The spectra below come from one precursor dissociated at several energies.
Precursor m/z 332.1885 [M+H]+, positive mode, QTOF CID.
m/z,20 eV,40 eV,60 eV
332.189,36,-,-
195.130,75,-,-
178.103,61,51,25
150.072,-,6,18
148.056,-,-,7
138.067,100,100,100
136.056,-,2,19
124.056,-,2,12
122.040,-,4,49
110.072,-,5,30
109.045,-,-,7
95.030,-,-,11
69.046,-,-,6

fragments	195.130 C11H16FN2+, 178.103 C11H13FN+, 150.072 C9H9FN+, 138.067 C6H8N3O+, 136.056 C8H7FN+, 124.056 C7H7FN+, 122.040 C7H5FN+, 110.072 C5H8N3+
formula	C17H22FN5O
smiles	Cc1cc(NC(=O)NC2CCCN(c3ccccc3F)C2)nn1C
